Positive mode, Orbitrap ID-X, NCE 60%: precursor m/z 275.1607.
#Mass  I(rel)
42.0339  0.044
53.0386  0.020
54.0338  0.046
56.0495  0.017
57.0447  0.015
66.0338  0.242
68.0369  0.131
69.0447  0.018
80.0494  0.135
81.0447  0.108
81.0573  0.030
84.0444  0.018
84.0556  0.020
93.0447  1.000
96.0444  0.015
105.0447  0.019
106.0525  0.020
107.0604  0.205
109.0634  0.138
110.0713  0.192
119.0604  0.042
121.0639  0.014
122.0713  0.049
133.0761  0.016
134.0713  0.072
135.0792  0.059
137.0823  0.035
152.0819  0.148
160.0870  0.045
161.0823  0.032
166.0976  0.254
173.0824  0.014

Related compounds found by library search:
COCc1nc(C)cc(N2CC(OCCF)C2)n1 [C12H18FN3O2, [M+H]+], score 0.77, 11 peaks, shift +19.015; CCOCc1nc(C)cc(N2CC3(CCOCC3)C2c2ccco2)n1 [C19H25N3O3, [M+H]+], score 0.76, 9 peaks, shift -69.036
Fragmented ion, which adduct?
[M+H]+
Best-fit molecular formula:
C13H18N6O
SMILES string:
COCc1nc(C)cc(N2CC(c3n[nH]c(C)n3)C2)n1
